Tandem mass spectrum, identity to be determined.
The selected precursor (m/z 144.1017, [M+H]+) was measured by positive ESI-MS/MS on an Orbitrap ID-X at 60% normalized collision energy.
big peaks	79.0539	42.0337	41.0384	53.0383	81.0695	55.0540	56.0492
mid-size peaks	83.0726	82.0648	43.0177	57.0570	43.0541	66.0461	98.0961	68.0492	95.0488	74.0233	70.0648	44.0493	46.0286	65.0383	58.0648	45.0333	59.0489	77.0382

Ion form [M+H]+; neutral M computed as 144.1017 - 1.0073 = 143.0944.
The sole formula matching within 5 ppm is C7H13NO2, at -1.4 ppm with RDBE 2.
Main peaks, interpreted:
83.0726 C5H9N+, loss of C2H5O2
82.0648 C5H8N+, loss of C2H6O2
81.0695 C6H9+, loss of CH5NO2
79.0539 C6H7+, loss of CH7NO2
56.0492 C3H6N+, loss of C4H8O2
55.0540 C4H7+, loss of C3H7NO2
53.0383 C4H5+, loss of C3H9NO2
42.0337 C2H4N+, loss of C5H10O2
41.0384 C3H5+, loss of C4H9NO2
What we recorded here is C7H13NO2, with formula C7H13NO2 and SMILES CC(C1CC1)C(N)C(=O)O.
Superclass/class: Carboxylic acids and derivatives
Reported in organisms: Amanita castanopsidis
